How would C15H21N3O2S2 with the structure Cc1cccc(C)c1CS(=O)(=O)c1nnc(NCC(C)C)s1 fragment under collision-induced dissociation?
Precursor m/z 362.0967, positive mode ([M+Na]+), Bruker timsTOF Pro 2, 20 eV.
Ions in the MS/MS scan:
- large: 119.0863 [C9H11+], 121.0745, 362.0954 [C15H21N3NaO2S2+]
- medium: 119.0820, 180.0558, 239.1508
- small: 180.0602, 240.1484
CCS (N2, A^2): 183.2
